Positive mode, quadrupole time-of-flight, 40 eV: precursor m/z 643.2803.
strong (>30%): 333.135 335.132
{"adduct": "[2M+Na]+", "formula": "C16H23ClN2O2", "rdbe": "6"}
